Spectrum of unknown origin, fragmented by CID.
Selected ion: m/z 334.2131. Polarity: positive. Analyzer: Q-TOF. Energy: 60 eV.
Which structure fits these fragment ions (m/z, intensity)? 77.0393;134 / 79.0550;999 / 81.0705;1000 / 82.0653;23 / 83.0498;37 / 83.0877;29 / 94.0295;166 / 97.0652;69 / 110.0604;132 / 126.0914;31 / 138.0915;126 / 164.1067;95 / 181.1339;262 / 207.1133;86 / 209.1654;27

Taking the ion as [M+H]+, the neutral mass is 334.2131 - 1.0073 = 333.2058 Da.
Formula: C18H27N3O3, +1.7 ppm, RDBE 7 (one of 18 candidates at 10 ppm).
Identify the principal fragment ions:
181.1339 C10H17N2O+, loss of C8H11NO2
138.0915 C8H12NO+, loss of C10H16N2O2
110.0604 C6H8NO+, loss of C12H20N2O2
94.0295 C5H4NO+, loss of C13H24N2O2
81.0705 C6H9+, loss of C12H19N3O3
79.0550 C6H7+, loss of C12H21N3O3
77.0393 C6H5+, loss of C12H23N3O3
These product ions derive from COCCC1(C(=O)N2CCC(NC(=O)c3ccc[nH]3)CC2)CCC1, molecular formula C18H27N3O3.
